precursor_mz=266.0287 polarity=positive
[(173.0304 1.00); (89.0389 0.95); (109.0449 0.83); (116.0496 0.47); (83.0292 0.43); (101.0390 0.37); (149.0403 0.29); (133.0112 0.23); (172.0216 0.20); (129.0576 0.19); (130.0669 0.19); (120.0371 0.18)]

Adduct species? [M+H]+. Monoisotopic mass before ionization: 265.0209. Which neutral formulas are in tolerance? C12H6ClF2N3 (-1.5 ppm), C12H8FNO3S (+2.0 ppm), C11H7NO7 (-3.1 ppm), C7H4ClN9O (-4.9 ppm), C11H11Cl2F2N (-8.4 ppm); 34 CHNOPSFCl formulas within 10 ppm. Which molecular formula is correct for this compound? C12H8FNO3S. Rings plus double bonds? 9. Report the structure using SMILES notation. O=C(O)c1cnc(C=Cc2ccc(O)c(F)c2)s1. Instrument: Bruker timsTOF Pro 2. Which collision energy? 60 eV. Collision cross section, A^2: 159.0.
